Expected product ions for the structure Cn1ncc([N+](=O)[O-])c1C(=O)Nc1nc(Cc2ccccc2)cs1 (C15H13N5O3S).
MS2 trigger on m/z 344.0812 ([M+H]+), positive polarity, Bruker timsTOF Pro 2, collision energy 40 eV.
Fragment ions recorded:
mz, Relative
79.029, 145
80.037, 509
83.024, 1000
91.055, 110
109.041, 166
111.044, 123
130.066, 188
131.074, 256
138.031, 178
138.997, 357
148.035, 91
154.026, 394
189.049, 162
190.056, 280
217.043, 178
266.035, 118
